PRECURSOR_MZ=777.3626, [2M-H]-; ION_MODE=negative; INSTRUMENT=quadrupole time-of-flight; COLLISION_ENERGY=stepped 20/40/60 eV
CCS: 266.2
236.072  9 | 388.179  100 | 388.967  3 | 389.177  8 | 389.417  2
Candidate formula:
C22H23N5O2
Report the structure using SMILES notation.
O=C(NCC(=O)N1CCCCC1c1nc[nH]n1)c1ccc(-c2ccccc2)cc1
